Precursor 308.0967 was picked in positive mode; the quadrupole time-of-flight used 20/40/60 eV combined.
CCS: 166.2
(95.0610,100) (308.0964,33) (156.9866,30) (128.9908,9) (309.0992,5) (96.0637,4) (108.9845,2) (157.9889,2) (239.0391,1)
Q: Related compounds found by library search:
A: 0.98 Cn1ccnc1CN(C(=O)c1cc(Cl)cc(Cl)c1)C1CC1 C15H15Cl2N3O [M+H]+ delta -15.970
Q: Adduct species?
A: [M+H]+
Q: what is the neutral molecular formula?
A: C15H15ClFN3O
Q: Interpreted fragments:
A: 156.9866 C7H3ClFO+; 128.9908 C6H3ClF+
Q: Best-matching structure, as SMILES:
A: c1cc(C(=O)N(Cc2nccn2C)C2CC2)c(F)cc1Cl
